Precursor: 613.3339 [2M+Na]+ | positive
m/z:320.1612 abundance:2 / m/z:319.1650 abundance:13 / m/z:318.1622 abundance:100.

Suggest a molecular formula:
C15H25N3OS
Assigned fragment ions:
318.1622 C15H25N3NaOS+
Instrument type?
Bruker timsTOF Pro 2
Collision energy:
stepped 20/40/60 eV
Collision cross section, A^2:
248.0
